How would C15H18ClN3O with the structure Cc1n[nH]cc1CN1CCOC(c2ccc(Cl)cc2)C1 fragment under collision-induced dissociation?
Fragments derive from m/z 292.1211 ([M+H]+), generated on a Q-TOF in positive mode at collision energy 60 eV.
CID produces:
- Tall (over 30%): 95.061
- Medium (5 to 30%): 68.050 130.066 66.035 119.074 125.015 153.034
- Short (up to 5%): 118.066 103.055 132.082 128.063 117.058
Collision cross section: 173.8
